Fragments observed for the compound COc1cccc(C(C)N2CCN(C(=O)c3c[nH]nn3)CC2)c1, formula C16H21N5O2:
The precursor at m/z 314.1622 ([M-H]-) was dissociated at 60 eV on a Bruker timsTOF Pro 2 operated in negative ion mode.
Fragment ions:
119.0499(100)
178.0733(94)
95.0117(49)
92.0256(33)
65.9974(27)
94.0402(26)
151.0632(17)
81.0327(12)
Ion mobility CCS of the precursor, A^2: 197.6
